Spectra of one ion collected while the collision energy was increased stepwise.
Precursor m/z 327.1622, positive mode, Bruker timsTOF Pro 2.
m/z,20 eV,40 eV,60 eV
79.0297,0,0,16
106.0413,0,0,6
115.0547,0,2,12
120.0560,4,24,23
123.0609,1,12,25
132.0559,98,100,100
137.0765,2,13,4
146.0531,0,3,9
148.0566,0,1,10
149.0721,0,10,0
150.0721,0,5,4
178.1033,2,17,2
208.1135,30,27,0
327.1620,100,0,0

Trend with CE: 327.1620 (C18H20FN4O+) dominant early, 132.0559 (C7H6N3+) dominant late.
ADDUCT: [M+H]+
FORMULA: C18H19FN4O
SMILES: Cc1cc(C2CN(Cc3cnc4cnccn34)CCO2)ccc1F
